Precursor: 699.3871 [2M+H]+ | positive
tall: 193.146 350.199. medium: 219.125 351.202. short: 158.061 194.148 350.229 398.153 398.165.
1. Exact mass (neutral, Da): 349.1903
2. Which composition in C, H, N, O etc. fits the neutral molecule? C20H23N5O
3. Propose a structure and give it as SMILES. C1CC(c2nnc3n2CCC3)CCN1C(=O)c1cc2cc(C)ccc2[nH]1
4. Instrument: Bruker timsTOF Pro 2
5. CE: stepped 20/40/60 eV
6. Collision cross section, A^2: 248.5
